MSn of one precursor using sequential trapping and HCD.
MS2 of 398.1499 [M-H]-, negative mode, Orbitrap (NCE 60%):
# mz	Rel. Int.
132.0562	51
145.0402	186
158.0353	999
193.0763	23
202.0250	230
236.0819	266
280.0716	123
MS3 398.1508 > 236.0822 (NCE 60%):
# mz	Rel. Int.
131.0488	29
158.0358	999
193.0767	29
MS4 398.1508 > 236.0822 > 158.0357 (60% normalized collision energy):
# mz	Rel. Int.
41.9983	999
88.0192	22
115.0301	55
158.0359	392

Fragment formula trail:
C24H20N3O3- -(C10H10O2)-> C14H10N3O- -(C6H6)-> C8H4N3O-
Q: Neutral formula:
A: C24H21N3O3
Q: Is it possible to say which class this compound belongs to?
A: Organoheterocyclic compounds / Benzimidazoles
Q: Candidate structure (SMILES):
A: O=C(O)c1ccc2c(c1)nc(NC(=O)c1ccccc1)n2CCCc1ccccc1
